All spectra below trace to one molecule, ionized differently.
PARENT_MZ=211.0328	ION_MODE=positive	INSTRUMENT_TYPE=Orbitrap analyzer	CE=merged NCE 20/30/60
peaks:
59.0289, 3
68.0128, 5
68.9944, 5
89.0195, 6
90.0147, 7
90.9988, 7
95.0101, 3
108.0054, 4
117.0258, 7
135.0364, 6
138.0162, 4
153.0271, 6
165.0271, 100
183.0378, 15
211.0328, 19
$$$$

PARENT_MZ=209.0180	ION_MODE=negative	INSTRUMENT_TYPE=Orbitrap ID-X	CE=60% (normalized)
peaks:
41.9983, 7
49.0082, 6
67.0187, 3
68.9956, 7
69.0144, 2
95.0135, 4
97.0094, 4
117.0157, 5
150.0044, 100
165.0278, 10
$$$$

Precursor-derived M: 210.0255 from 211.0328 as [M+H]+; 210.0253 from 209.0180 as [M-H]-.
Determine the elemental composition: C6H5F3N2O3. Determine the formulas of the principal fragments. from the [M+H]+ precursor, 183.0378 C5H6F3N2O2+; 165.0271 C5H4F3N2O+; 135.0364 C4H5F2N2O+; 117.0258 C4H3F2N2+; 90.0147 C3H2F2N+. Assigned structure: O=C(O)CN1N=C(C(F)(F)F)CC1=O.
